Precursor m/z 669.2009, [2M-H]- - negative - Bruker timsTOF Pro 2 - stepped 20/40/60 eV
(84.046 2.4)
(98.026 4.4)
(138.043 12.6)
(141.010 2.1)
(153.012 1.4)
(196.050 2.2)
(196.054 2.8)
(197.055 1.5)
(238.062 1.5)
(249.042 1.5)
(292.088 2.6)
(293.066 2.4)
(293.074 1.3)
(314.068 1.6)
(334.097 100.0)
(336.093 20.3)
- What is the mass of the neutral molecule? 335.1037
- What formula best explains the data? C16H18ClN3O3
- Which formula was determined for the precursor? C32H35Cl2N6O6-
- Fragmentation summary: 334.097 C16H17ClN3O3-; 98.026 C4H4NO2-
- Identify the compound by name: 2-(2-chlorophenyl)-N-(3,5-dimethyl-1,2-oxazol-4-yl)morpholine-4-carboxamide
- Putative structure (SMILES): c1ccc(C2CN(C(=O)Nc3c(C)noc3C)CCO2)c(Cl)c1
